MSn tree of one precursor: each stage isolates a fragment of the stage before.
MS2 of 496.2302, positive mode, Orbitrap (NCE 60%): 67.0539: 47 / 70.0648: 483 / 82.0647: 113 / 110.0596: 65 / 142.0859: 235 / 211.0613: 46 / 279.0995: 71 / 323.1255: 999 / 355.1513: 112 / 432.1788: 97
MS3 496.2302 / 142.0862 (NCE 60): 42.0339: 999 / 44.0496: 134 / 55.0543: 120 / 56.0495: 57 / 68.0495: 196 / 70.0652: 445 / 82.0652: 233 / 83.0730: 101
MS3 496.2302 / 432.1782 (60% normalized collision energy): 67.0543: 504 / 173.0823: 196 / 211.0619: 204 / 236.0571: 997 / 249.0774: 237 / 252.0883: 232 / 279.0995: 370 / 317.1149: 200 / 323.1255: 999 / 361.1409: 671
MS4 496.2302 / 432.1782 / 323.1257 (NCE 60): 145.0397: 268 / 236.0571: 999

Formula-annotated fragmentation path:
C24H30N7O5+, minus C17H18N6O3 gives C7H12NO2+
C24H30N7O5+, minus C2H8O2 gives C22H22N7O3+, minus C6H7NO gives C16H15N6O2+
Adduct:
[M+H]+
So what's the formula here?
C24H29N7O5
Chemotaxonomic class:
Benzene and substituted derivatives / Phenylcarbamic acid esters
Give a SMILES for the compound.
COC(=O)Nc1ccc(-c2nc(N3CCOCC3)c3cnn(C4CCN(C(=O)OC)CC4)c3n2)cc1
